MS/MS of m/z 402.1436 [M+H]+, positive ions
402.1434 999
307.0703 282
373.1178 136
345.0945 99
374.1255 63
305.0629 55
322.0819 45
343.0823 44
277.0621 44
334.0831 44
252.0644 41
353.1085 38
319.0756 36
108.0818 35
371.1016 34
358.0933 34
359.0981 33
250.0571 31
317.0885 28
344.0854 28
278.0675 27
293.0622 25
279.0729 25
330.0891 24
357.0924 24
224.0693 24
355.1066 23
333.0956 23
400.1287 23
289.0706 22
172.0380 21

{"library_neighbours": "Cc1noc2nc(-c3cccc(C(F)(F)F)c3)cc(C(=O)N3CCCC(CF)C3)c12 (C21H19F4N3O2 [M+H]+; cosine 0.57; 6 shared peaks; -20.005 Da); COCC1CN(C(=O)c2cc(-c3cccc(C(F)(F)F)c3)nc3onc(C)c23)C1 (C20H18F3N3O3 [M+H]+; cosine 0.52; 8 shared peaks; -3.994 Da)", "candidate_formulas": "C13H17F2N9O4 (-2.1 ppm), C21H18F3N3O2 (+3.0 ppm), C14H15F4N9O (+6.9 ppm), C14H26Cl2FN5O3 (-8.4 ppm); 139 CHNOPSFCl formulas within 10 ppm", "formula": "C21H18F3N3O2", "fragments": "373.1178 C20H16F3N2O2+; 353.1085 C20H15F2N2O2+; 307.0703 C15H10F3N2O2+", "groups": "amide, benzene ring, pyridine, piperidine, trifluoromethyl", "smiles": "Cc1noc2nc(-c3cccc(C(F)(F)F)c3)cc(C(=O)N3CCCC4CC43)c12", "name": "2-{3-methyl-6-[3-(trifluoromethyl)phenyl]-[1,2]oxazolo[5,4-b]pyridine-4-carbonyl}-2-azabicyclo[4.1.0]heptane", "instrument": "Bruker timsTOF Pro 2", "collision_energy": "20/40/60 eV combined", "ccs": "194.6"}
